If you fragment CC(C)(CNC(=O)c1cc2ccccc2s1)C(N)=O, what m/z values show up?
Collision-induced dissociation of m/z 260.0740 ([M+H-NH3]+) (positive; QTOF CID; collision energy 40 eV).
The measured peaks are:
161.0062 (999), 133.0116 (254), 89.0402 (83)
CCS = 157.2
